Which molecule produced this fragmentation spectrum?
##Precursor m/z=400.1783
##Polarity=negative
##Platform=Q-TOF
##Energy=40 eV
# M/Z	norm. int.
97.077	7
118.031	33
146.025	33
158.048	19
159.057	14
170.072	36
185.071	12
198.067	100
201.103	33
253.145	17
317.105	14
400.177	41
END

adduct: [M-H]-
neutral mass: 401.1852
formula: C23H23N5O2
rdbe: 15
smiles: Cn1ccnc1-c1cccc(NC(=O)c2ccccc2-c2nc(C(C)(C)C)no2)c1
name: 2-(3-tert-butyl-1,2,4-oxadiazol-5-yl)-N-[3-(1-methyl-1H-imidazol-2-yl)phenyl]benzamide
